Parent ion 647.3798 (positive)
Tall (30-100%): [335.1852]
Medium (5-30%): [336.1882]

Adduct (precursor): [2M+Na]+. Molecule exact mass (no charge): 312.1950. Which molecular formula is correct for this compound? C18H24N4O. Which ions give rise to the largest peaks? 335.1852 C18H24N4NaO+. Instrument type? Bruker timsTOF Pro 2. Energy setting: 60 eV. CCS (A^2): 263.5.
